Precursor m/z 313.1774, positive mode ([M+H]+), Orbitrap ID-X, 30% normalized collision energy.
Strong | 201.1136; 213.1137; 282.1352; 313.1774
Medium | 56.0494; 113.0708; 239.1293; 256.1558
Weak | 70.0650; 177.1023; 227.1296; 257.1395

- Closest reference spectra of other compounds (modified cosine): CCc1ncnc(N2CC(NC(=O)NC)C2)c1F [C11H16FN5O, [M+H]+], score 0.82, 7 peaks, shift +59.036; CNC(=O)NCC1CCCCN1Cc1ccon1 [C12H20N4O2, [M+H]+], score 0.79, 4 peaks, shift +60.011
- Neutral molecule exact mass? 312.1699
- Neutral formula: C16H20N6O
- SMILES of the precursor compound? CNC(=O)NC1CN(c2nc(-c3ccncc3)nc(C)c2C)C1
